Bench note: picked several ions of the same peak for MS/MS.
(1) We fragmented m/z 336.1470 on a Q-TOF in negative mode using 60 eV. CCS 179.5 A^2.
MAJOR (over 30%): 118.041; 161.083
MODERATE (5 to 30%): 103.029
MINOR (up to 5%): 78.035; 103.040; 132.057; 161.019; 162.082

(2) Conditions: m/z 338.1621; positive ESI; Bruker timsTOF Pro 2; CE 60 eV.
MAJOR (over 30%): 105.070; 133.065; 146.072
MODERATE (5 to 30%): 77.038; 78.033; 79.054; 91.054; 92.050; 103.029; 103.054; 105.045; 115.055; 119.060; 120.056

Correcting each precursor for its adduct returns 337.1543 from 336.1470 as [M-H]-; 337.1548 from 338.1621 as [M+H]+.
Q: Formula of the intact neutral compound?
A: C18H19N5O2
Q: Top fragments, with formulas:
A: from the [M+H]+ precursor, 146.072 C8H8N3+; 133.065 C9H9O+; 119.060 C7H7N2+; 105.070 C8H9+; 78.033 C5H4N+
Q: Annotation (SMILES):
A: N#Cc1cccnc1NCCNC(=O)NC1c2ccccc2CC1O
Q: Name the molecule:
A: 1-{2-[(3-cyanopyridin-2-yl)amino]ethyl}-3-[(1R,2S)-2-hydroxy-2,3-dihydro-1H-inden-1-yl]urea
